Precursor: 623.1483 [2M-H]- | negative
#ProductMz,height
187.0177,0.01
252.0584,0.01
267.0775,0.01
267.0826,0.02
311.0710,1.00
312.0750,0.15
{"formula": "C13H16N2O5S", "smiles": "COc1cncc(S(=O)(=O)N2C3CCC2C(C(=O)O)C3)c1", "instrument": "Bruker timsTOF Pro 2", "collision_energy": "40 eV", "ccs": "234.6"}
